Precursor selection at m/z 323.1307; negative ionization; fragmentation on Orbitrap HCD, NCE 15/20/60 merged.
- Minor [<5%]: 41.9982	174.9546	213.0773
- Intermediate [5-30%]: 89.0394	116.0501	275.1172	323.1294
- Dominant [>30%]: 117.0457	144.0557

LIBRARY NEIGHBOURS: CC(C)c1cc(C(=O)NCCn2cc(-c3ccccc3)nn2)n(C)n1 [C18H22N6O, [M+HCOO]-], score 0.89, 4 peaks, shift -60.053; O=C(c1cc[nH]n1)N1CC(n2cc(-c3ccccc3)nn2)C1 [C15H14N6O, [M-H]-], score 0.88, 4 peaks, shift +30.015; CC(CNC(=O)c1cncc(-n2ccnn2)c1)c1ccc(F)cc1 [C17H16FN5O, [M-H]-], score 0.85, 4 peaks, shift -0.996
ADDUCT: [M-H]-
CANDIDATE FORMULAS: C10H21FN6O3S (0.0 ppm), C18H17FN4O (-2.0 ppm), C20H21ClN2 (-4.2 ppm); 22 CHNOPSFCl formulas within 5 ppm
FORMULA: C18H17FN4O
SMILES: Cc1cccc(C(=O)NCCn2cc(-c3ccccc3)nn2)c1F
